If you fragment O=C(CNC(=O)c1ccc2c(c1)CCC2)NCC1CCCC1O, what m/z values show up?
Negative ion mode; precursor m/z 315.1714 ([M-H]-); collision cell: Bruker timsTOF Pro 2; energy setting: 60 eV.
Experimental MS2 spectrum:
# intense (above 30% of base peak)
154.0656 [C11H8N-]; 156.0814 [C11H10N-]
# moderate (5-30%)
200.0718 [C12H10NO2-]; 117.0707 [C9H9-]; 99.0204 [C3H3N2O2-]; 172.0755 [C11H10NO-]; 142.0656 [C10H8N-]; 83.0505 [C5H7O-]; 174.0930 [C11H12NO-]; 140.0489; 145.0669 [C10H9O-]; 218.1024; 112.0761 [C6H10NO-]
# faint (below 5%)
140.0379 [C9H4N2-]; 253.1002 [C15H13N2O2-]; 95.0512 [C6H7O-]; 169.0989 [C8H13N2O2-]; 181.0793 [C12H9N2-]; 153.0580; 199.0651 [C12H9NO2-]
CCS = 185.1
